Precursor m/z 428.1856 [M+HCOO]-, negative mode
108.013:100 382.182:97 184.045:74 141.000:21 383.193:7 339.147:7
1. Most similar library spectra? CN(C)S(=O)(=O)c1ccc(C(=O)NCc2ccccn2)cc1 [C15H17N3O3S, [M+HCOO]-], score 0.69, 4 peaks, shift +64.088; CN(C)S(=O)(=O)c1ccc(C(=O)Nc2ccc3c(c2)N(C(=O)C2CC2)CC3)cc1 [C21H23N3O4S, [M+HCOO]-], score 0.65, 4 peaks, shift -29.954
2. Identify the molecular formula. C18H29N3O4S
3. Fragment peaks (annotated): 383.193 C18H29N3O4S-, 382.182 C18H28N3O4S-, 184.045 C8H10NO2S-, 141.000 C6H5O2S-, 108.013 C2H6NO2S-
4. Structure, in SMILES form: CC(C)CN1CCOC(CNC(=O)c2cccc(S(=O)(=O)N(C)C)c2)C1
5. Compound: 3-(dimethylsulfamoyl)-N-{[4-(2-methylpropyl)morpholin-2-yl]methyl}benzamide
6. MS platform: Bruker timsTOF Pro 2
7. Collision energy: 40 eV
8. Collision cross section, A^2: 200.6
